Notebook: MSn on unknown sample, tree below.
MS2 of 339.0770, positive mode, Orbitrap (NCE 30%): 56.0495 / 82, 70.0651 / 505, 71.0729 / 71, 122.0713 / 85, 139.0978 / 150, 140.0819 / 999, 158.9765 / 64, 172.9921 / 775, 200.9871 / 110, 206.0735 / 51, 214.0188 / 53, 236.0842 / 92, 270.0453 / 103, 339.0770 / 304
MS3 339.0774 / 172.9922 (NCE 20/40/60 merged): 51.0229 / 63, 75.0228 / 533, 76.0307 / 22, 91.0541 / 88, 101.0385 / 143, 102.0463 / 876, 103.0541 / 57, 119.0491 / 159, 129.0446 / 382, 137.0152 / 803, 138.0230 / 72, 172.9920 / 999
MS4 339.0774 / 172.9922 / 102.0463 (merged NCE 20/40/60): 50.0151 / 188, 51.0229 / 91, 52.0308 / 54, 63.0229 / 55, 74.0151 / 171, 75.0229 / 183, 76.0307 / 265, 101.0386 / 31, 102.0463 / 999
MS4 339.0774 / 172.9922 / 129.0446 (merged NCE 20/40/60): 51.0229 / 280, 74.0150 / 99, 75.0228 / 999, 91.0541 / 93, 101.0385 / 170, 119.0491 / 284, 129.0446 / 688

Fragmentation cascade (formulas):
C15H17Cl2N4O+, minus C7H10N4O gives C8H7Cl2+, minus Cl2H gives C8H6+
Adduct	[M+H]+
Formula	C15H16Cl2N4O
Smiles	c1(Cl)cccc(Cl)c1CCC(=O)N1CC(Cn2ccnn2)C1
